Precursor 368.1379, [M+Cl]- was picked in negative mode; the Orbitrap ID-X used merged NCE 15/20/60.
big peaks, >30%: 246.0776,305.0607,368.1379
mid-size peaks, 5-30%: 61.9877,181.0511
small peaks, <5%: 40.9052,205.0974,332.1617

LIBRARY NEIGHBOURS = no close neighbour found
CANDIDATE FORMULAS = C14H27ClF3NO2 (+0.8 ppm), C17H23N3O4 (-1.1 ppm), C9H25ClFN7O3 (-1.9 ppm), C10H23N9O2S (-3.1 ppm); 18 CHNOPSFCl formulas within 5 ppm
FORMULA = C17H23N3O4
FRAGMENTS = 332.1617 C17H22N3O4-; 205.0974 C11H13N2O2-
GROUPS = methoxy; urea; carbamate; benzene ring
SMILES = COC(=O)N1CCc2ccc(NC(=O)NC3CCOCC3)cc2C1
